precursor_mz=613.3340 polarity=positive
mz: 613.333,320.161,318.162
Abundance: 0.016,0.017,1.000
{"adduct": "[2M+Na]+", "formula": "C15H25N3OS", "precursor_ion": "C30H50N6NaO2S2+", "fragments": "318.162 C15H25N3NaOS+", "rdbe": "5", "instrument": "Bruker timsTOF Pro 2", "collision_energy": "20 eV", "ccs": "248.0"}
